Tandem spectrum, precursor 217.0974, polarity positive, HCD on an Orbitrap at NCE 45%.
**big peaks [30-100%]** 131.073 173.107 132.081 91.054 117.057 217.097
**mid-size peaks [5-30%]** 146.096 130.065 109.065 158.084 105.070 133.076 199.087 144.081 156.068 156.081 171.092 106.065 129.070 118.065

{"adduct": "[M+H]+", "formula": "C12H12N2O2", "precursor_ion": "C12H13N2O2+", "smiles": "Cc1cccc(-n2ncc(C(=O)O)c2C)c1"}
